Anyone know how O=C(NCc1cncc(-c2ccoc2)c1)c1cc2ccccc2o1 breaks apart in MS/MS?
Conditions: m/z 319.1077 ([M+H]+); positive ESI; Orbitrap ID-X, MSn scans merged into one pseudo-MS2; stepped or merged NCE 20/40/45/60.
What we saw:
+++ (> 30 %)	158.060 [C10H8NO+] 319.107 [C19H15N2O3+]
++ (5–30 %)	51.023 [C4H3+] 77.038 [C6H5+] 89.038 [C7H5+] 95.049 103.054 [C8H7+] 130.065 [C9H8N+] 145.028 [C9H5O2+] 301.097 [C19H13N2O2+]
+ (≤ 5 %)	105.045 [C6H5N2+] 201.066 [C11H9N2O2+]
